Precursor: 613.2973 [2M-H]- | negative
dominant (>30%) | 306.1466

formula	C15H21N3O4
instrument	Bruker timsTOF Pro 2
collision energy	20 eV
ccs	238.3
